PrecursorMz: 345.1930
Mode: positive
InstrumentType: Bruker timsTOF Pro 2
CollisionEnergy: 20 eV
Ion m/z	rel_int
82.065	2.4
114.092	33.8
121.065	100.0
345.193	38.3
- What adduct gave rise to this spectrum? [M+H]+
- Which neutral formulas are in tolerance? C18H24N4O3 (+2.6 ppm), C12H26F2N4O5 (-4.1 ppm), C10H29ClN8OS (-4.7 ppm); 42 CHNOPSFCl formulas within 10 ppm
- Based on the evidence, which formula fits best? C18H24N4O3
- Fragment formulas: 121.065 C8H9O+, 114.092 C6H12NO+
- Which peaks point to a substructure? 121.065 = methoxybenzyl
- What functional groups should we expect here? amide; methoxy; tertiary amine; benzene ring; pyrrolidine; pyrazole
- Predicted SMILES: c1cc(OC)ccc1Cn1ccc(NC(=O)C2CC(OC)CN2C)n1
- Record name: (2S,4S)-4-methoxy-N-{1-[(4-methoxyphenyl)methyl]-1H-pyrazol-3-yl}-1-methylpyrrolidine-2-carboxamide
